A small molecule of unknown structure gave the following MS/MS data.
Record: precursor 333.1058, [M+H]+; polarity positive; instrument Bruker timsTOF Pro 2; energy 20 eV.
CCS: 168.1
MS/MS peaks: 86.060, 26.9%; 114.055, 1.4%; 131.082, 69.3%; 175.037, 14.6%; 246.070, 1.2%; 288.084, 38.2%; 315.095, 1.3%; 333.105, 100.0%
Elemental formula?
C14H15F3N2O4
Give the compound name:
4-{2-[4-(trifluoromethoxy)phenyl]acetyl}morpholine-2-carboxamide
Compound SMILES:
NC(=O)C1CN(C(=O)Cc2ccc(OC(F)(F)F)cc2)CCO1
